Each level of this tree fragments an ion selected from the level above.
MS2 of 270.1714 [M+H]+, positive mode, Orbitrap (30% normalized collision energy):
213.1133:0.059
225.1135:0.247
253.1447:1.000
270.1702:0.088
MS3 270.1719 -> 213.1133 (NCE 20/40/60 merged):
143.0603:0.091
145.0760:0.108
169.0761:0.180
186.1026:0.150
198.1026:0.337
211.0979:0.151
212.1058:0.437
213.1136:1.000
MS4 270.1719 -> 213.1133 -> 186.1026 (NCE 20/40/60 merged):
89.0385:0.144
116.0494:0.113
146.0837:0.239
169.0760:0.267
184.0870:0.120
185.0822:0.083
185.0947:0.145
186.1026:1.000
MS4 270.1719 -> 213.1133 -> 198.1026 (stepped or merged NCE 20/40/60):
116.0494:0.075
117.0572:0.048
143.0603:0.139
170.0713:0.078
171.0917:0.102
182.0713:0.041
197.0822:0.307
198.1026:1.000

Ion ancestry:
C15H20N5+ -(C3H7N)-> C12H13N4+ -(CHN)-> C11H12N3+
C15H20N5+ -(C3H7N)-> C12H13N4+ -(HN)-> C12H12N3+
Which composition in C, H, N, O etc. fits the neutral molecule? C15H19N5
Structure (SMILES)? Cc1ccc2nc(NCCCN)c3ncc(C)n3c2c1
